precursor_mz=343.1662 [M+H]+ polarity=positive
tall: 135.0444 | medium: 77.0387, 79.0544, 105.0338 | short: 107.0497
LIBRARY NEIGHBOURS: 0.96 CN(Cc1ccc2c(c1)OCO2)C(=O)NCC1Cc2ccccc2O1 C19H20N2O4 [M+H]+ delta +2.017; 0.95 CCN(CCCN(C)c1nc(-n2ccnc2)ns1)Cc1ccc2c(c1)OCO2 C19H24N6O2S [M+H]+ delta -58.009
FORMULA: C19H22N2O4
FRAGMENTS: 135.0444 C8H7O2+, 105.0338 C7H5O+, 77.0387 C6H5+
DIAGNOSTIC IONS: 135.0444 = methylenedioxybenzyl or methoxybenzoyl; 107.0497 = hydroxybenzyl; 77.0387 = phenyl
GROUPS: urea, benzene ring
SMILES: CCOc1cccc(CNC(=O)N(C)Cc2ccc3c(c2)OCO3)c1
INSTRUMENT: Bruker timsTOF Pro 2
COLLISION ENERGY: 60 eV
CCS: 259.1
